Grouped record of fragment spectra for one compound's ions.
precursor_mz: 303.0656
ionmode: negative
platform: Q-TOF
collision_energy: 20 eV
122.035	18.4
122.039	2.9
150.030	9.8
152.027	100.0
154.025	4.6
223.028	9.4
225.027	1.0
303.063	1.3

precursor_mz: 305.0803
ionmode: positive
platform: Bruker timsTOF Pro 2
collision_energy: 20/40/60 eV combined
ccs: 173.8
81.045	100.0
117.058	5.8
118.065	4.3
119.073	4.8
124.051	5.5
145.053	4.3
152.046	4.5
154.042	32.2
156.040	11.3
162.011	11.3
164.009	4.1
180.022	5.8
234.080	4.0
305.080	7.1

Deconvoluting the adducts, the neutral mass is 304.0729 from 303.0656 as [M-H]-, 304.0730 from 305.0803 as [M+H]+.
Q: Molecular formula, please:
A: C14H13ClN4O2
Q: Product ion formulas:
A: from the [M-H]- precursor, 223.028 C10H8ClN2O2-; 152.027 C8H7ClN-; 150.030 C6H4N3O2-; 122.035 C5H4N3O-
Q: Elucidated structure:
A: O=C(NCc1cc[nH]n1)C(=O)N1CCc2c(Cl)cccc21
